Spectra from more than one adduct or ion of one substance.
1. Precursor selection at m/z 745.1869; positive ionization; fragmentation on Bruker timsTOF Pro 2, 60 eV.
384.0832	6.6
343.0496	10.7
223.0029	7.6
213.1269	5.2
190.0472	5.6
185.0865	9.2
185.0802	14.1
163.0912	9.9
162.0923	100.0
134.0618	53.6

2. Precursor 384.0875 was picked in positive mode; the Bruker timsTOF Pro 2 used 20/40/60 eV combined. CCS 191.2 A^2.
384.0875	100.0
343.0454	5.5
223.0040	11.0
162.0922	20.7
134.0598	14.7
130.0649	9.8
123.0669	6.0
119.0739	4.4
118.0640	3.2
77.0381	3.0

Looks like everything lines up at 361.0988 from 745.1869 as [2M+Na]+; 361.0983 from 384.0875 as [M+Na]+ neutral.
formula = C18H19NO5S
fragments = from the [M+Na]+ precursor, 223.0040 C8H8NaO4S+; 162.0922 C10H12NO+; 134.0598 C8H8NO+; 130.0649 C9H8N+; 119.0739 C8H9N+
smiles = COc1ccc(N(CC=C)S(=O)(=O)c2cccc(C(=O)OC)c2)cc1
